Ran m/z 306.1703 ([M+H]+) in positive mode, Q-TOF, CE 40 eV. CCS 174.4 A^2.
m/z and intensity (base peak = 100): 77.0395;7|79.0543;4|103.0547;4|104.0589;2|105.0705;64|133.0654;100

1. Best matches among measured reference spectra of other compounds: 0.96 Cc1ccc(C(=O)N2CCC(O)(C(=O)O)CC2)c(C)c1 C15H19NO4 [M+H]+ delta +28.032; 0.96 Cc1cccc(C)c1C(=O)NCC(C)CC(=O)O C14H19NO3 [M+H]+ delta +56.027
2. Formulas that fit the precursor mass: C17H23NO4 (+1.0 ppm), C18H19N5 (-3.3 ppm), C18H24FNS (+5.5 ppm); 18 CHNOPSFCl formulas within 10 ppm
3. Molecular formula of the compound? C17H23NO4
4. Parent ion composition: C17H24NO4+
5. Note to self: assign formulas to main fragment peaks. 133.0654 C9H9O+; 105.0705 C8H9+; 77.0395 C6H5+
6. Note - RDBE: 7
7. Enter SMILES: Cc1ccc(C)c(C(=O)NCC(C(=O)O)C2CCOCC2)c1
